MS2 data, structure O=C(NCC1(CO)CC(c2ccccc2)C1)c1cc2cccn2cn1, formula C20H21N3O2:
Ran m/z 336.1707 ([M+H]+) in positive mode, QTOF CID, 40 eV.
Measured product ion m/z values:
strong (>30%): 117.0454 [C7H5N2+] 145.0402 [C8H5N2O+]
medium (5-30%): 90.0349 [C6H4N+] 91.0553 [C7H7+] 115.0552 [C9H7+] 128.0627 [C10H8+] 129.0708 [C10H9+] 142.0788 [C11H10+]
